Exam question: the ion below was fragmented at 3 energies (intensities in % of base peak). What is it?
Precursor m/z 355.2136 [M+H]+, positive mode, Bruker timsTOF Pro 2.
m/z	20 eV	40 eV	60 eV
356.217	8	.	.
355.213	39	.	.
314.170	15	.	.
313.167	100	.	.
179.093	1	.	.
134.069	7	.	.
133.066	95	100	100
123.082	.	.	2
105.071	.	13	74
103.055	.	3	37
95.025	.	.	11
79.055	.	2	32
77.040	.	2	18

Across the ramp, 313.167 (C17H21N4O2+) is the base peak at the low end and 133.066 (C9H9O+) at the high end.
Main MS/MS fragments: 313.167 C17H21N4O2+; 133.066 C9H9O+; 105.071 C8H9+; 103.055 C8H7+; 95.025 C4H3N2O+; 79.055 C6H7+; 77.040 C6H5+. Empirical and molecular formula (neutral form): C20H26N4O2. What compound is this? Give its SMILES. CCc1ccc(C(=O)N2CCN(C(=O)c3ccnn3C(C)C)CC2)cc1.
